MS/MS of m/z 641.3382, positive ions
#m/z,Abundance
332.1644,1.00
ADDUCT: [2M+Na]+
FORMULA: C17H24FNO3
INSTRUMENT: Bruker timsTOF Pro 2
COLLISION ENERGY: 60 eV
CCS: 249.8
